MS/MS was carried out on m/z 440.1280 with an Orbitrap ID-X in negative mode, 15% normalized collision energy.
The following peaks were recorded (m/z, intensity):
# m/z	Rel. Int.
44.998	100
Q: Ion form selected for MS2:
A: [M+HCOO]-
Q: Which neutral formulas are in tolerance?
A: C21H21N3O3S (-1.4 ppm), C12H20F2N7O4P (+3.9 ppm), C16H16F3N7O2 (-5.0 ppm); 66 CHNOPSFCl formulas within 5 ppm
Q: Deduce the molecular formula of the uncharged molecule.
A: C21H21N3O3S
Q: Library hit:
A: N-BENZYL-1-OXO-N-PHENYL-1H,2H,3H,4H,5H-PYRROLO[1,2-A][1,4]DIAZEPINE-8-SULFONAMIDE
Q: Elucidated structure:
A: O=C1NCCCn2cc(S(=O)(=O)N(Cc3ccccc3)c3ccccc3)cc21
